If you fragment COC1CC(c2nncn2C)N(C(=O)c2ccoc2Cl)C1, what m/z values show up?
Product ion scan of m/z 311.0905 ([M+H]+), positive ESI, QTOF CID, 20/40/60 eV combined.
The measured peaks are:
72.9847	4 C3H2Cl+
84.0566	3 C3H6N3+
86.9638	8
100.9796	2 C4H2ClO+
128.9742	100 C5H2ClO2+
134.0716	3 C7H8N3+
212.0227	9
228.0427	27 C10H11ClNO3+
311.0909	46 C13H16ClN4O3+
